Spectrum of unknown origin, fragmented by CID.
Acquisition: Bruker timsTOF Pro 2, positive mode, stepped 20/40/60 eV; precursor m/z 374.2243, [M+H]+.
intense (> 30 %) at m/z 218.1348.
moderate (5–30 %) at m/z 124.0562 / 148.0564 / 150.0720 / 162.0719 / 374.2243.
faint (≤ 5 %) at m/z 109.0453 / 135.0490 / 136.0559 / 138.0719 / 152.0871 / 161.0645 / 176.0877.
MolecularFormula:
C21H28FN3O2
SMILES:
CC(C(=O)N1CCCC(C(N)=O)C1)N1CC2(CCCC2)c2c(F)cccc21
Give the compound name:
1-(2-{4'-fluoro-1',2'-dihydrospiro[cyclopentane-1,3'-indol]-1'-yl}propanoyl)piperidine-3-carboxamide
